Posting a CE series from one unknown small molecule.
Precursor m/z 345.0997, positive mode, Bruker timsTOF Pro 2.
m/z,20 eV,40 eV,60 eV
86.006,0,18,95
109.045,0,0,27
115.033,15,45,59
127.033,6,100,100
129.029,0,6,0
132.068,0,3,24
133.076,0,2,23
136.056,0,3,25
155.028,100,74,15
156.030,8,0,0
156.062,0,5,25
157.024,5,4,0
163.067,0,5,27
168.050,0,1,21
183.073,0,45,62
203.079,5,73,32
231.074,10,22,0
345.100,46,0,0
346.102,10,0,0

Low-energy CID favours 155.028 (C6H7N2OS+), whereas high-energy CID favours 127.033 (C5H7N2S+).
{"adduct": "[M+H]+", "fragments": "231.074 C10H10F3N2O+, 203.079 C9H10F3N2+, 163.067 C9H8FN2+, 156.062 C8H8F2N+, 155.028 C6H7N2OS+, 133.076 C8H9N2+, 132.068 C8H8N2+, 127.033 C5H7N2S+", "formula": "C14H15F3N4OS", "smiles": "c1csc(N(C)C(=O)Cn2nc(C(F)(F)F)c3c2CCCC3)n1"}
